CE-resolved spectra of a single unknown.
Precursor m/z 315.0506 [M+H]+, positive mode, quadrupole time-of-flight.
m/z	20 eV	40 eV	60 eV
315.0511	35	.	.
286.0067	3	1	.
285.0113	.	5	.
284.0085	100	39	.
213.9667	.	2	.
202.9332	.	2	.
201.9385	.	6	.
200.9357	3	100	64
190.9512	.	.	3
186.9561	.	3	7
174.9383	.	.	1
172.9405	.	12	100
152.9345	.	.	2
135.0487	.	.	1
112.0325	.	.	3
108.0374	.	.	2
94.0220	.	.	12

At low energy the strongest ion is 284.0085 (C12H12BrFNO+), but at high energy 172.9405 (C6H3BrF+) outgrows it.
formula	C13H16BrFN2O
smiles	CNCC1CCCN1C(=O)c1cc(F)cc(Br)c1
